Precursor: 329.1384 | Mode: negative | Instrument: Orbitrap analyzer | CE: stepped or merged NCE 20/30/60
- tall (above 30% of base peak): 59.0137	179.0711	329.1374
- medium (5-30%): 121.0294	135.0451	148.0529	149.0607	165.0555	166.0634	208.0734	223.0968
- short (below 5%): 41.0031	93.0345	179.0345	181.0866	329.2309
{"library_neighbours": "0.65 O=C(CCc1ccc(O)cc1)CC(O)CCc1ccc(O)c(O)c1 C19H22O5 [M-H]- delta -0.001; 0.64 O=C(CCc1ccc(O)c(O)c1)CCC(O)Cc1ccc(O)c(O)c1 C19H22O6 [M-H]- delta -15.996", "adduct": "[M-H]-", "formula": "C19H22O5", "precursor_ion": "C19H21O5-", "fragments": "223.0968 C12H15O4-, 208.0734 C11H12O4-, 179.0711 C10H11O3-, 149.0607 C9H9O2-, 59.0137 C2H3O2-", "class": "Methoxyphenols", "np_class": "Shikimates and Phenylpropanoids; Diarylheptanoids", "name": "3-(4-hydroxy-3-methoxyphenyl)propyl 3-(4-hydroxyphenyl)propanoate", "smiles": "COc1cc(CCCOC(=O)CCc2ccc(O)cc2)ccc1O"}
